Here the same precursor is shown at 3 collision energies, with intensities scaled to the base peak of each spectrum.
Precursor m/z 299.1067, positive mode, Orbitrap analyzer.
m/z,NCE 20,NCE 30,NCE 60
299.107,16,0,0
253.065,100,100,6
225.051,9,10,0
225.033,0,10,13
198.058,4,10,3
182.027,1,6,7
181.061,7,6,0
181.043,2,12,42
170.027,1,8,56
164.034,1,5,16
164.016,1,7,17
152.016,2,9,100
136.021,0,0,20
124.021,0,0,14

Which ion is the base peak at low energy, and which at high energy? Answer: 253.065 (C11H13N2O3S+) and 152.016 (C7H6NOS+), respectively.
{"adduct": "[M+H]+", "formula": "C13H18N2O4S", "class": "Thiophenes", "smiles": "CCOC(=O)c1c(N)sc2c1CCN(C(=O)OCC)C2"}
